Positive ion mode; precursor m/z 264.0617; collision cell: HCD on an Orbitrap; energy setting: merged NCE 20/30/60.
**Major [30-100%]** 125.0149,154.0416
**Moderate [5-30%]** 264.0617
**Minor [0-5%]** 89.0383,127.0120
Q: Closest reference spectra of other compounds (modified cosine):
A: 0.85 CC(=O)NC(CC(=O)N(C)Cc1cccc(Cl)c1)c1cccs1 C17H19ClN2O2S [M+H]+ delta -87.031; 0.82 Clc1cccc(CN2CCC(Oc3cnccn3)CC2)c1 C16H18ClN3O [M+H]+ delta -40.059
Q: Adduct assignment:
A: [M+H]+
Q: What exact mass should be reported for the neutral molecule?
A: 263.0535
Q: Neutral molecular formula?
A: C14H14ClNS
Q: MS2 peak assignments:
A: 154.0416 C8H9ClN+; 125.0149 C7H6Cl+
Q: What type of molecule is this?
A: Organoheterocyclic compounds / Thienopyridines
Q: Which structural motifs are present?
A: tertiary amine, benzene ring, thiophene, aryl chloride
Q: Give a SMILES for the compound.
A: Clc1ccccc1CN1CCc2sccc2C1
Q: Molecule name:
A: ticlopidine
